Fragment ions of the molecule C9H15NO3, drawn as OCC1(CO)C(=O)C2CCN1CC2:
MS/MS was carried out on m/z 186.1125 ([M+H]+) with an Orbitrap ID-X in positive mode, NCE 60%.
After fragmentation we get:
55.0177  3.9 C3H3O+ | 55.0541  10.6 C4H7+ | 67.0540  5.5 C5H7+ | 68.0493  4.1 C4H6N+ | 82.0649  16.8 C5H8N+ | 84.0806  8.1 C5H10N+ | 91.0540  4.2 | 93.0697  4.0 | 94.0649  4.7 C6H8N+ | 96.0806  7.0 C6H10N+ | 108.0807  7.7 C7H10N+ | 110.0599  11.3 C6H8NO+ | 110.0963  8.5 C7H12N+ | 120.0807  9.9 C8H10N+ | 128.0706  26.3 C6H10NO2+ | 138.0914  100.0 C8H12NO+ | 156.1021  7.4 C8H14NO2+
